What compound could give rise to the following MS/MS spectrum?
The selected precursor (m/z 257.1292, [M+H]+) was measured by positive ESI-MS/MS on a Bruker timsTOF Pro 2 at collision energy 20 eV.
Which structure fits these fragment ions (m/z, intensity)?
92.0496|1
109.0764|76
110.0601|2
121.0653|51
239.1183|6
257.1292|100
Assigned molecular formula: C15H16N2O2
Give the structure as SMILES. COc1ccc(CC(=O)Nc2cc(C)ccn2)cc1
